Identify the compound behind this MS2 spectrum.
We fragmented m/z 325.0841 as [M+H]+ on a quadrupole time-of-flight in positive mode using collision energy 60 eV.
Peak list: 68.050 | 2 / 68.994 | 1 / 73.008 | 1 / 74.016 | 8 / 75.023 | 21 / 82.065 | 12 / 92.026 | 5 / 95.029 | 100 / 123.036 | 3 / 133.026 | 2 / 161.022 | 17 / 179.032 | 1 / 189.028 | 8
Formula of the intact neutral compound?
C12H15F3N2O3S
SMILES:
NCC1CCN(S(=O)(=O)c2cccc(OC(F)(F)F)c2)C1
